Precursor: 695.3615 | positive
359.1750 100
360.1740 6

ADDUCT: [2M+Na]+
FORMULA: C18H25FN2O3
INSTRUMENT: Bruker timsTOF Pro 2
COLLISION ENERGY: 60 eV
CCS: 257.0
